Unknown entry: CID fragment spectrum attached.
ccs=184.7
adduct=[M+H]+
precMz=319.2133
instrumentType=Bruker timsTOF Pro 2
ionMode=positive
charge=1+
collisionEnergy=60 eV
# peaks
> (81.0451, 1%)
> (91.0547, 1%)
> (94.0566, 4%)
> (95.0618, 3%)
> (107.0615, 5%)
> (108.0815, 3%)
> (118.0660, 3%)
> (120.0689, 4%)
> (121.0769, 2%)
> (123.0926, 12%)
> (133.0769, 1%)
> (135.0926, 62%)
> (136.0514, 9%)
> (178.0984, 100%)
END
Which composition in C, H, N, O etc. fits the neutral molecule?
C17H26N4O2
Top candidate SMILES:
O=C(NCc1cnc2n1CCCC2)N1CCC2(CCOCC2)C1
Which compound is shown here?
N-({5H,6H,7H,8H-imidazo[1,2-a]pyridin-3-yl}methyl)-8-oxa-2-azaspiro[4.5]decane-2-carboxamide
